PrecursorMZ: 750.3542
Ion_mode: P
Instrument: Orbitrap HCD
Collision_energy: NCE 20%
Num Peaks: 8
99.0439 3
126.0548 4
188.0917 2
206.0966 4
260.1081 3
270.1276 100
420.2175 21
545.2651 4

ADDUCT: [M+H]+
FORMULA: C39H51N5O8S
PRECURSOR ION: C39H52N5O8S+
FRAGMENTS: 206.0966 C15H12N+, 126.0548 C6H8NO2+, 99.0439 C5H7O2+
RDBE: 17
SMILES: O=C(CCCCC1SCC2NC(=O)NC21)NCCOCCOCCOCCOCCC(=O)NCCC(=O)N1Cc2ccccc2C#Cc2ccccc21
NAME: DBCO-PEG4-Biotin
